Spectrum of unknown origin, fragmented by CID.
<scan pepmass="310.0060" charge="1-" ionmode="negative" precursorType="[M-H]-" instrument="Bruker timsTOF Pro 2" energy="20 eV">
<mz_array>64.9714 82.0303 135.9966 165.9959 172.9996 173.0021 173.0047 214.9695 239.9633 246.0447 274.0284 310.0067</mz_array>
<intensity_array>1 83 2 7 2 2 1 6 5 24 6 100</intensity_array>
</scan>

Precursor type [M-H]-; M(neutral) = 310.0060 + 1.0073 = 311.0133 Da.
74 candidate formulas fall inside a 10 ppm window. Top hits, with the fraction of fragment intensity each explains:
C12H10ClN3O3S +0.4 ppm, 100%
C8H14ClF3NO2PS +3.0 ppm, 99%
C10H9N5O3S2 -4.5 ppm, 96%
Highest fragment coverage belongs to C12H10ClN3O3S, which deviates by +0.4 ppm and has RDBE 9.
Breaking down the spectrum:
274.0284 C12H8N3O3S-, loss of hydrogen chloride (ClH)
214.9695 C7H4ClN2O2S-, loss of C5H5NO
165.9959 C7H4NO2S-, loss of C5H5ClN2O
82.0303 C4H4NO-, loss of C8H5ClN2O2S
The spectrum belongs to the C12H10ClN3O3S compound Cc1cnc(CNS(=O)(=O)c2ccc(C#N)cc2Cl)o1.
